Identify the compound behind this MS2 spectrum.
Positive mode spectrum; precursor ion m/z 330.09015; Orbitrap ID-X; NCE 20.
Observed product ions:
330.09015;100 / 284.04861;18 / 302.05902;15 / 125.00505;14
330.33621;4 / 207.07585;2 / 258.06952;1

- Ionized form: [M+H]+
- Precursor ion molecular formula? C16H16N3O3S+
- Ion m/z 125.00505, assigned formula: C6H5OS+
- Elemental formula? C16H15N3O3S
- What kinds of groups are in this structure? ester, amide, pyridine, thiophene, pyrazole
- Assigned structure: CCOC(=O)c1cnn2ccc(NC(=O)c3cc(C)cs3)cc12
